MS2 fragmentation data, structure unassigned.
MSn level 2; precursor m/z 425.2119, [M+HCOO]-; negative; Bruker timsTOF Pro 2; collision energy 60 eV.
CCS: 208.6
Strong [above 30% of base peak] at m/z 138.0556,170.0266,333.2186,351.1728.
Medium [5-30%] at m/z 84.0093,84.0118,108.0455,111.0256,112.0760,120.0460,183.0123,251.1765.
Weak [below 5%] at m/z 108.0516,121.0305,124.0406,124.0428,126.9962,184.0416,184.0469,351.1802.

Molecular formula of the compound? C20H32N2O3S. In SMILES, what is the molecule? CCC(C)(C)C1CCC(NC(=O)CN2C(=O)CC3(CCSC3)C2=O)CC1.
